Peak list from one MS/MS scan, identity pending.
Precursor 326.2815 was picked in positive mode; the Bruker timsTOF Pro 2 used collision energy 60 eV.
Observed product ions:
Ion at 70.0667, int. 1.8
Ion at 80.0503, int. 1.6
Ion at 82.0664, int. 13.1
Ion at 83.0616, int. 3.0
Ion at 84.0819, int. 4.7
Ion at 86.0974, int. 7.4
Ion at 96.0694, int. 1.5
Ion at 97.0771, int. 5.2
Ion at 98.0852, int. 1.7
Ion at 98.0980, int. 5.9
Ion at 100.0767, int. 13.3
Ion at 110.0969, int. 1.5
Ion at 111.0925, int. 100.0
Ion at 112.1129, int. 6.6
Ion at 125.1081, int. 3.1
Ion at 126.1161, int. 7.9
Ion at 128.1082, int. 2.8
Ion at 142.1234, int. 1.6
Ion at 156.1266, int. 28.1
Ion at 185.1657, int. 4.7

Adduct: [M+H]+
Formula: C18H35N3O2
Smiles: CCC1CN(CCC(=O)NC2CCCCC2)CCN1CC(C)O
